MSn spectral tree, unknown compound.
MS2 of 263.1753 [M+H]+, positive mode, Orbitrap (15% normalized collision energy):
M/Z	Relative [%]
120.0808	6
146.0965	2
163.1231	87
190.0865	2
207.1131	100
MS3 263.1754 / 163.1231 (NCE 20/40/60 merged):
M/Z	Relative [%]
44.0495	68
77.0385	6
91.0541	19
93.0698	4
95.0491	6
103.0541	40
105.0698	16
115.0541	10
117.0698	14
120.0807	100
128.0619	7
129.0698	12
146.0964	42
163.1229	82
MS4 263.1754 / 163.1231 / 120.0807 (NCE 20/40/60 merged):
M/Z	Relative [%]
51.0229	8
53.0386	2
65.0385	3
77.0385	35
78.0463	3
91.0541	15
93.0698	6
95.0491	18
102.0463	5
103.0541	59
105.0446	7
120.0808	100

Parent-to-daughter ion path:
C15H23N2O2+, minus C5H8O2 gives C10H15N2+, minus C2H5N gives C8H10N+
FORMULA: C15H22N2O2
SMILES: CC(C)(C)OC(=O)N1CCNCC1c1ccccc1
